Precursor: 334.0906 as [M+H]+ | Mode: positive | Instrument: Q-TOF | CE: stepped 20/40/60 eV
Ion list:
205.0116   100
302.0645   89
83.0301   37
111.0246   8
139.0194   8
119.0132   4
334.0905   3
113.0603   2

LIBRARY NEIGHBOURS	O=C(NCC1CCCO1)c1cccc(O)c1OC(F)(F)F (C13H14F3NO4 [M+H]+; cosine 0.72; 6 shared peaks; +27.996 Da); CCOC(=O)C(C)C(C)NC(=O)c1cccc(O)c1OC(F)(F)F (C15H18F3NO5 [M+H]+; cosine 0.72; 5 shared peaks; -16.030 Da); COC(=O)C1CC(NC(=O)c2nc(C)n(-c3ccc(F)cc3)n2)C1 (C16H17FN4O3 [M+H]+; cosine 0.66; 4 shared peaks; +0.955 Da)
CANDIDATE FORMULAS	C14H14F3NO5 (+2.8 ppm), C11H22Cl2FN3OS (-3.4 ppm), C14H17F2NO4S (-3.9 ppm), C10H13F2N7O2S (+4.1 ppm), C14H15ClF3N3O (-6.8 ppm); 71 CHNOPSFCl formulas within 10 ppm
FORMULA	C14H14F3NO5
FRAGMENTS	302.0645 C13H11F3NO4+; 205.0116 C8H4F3O3+; 139.0194 C7H4FO2+
NEUTRAL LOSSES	CH4O (methanol) to 302.0645
RDBE	7
GROUPS	ester, amide, phenol, methoxy, benzene ring, trifluoromethyl
SMILES	COC(=O)C1(CNC(=O)c2cccc(O)c2OC(F)(F)F)CC1
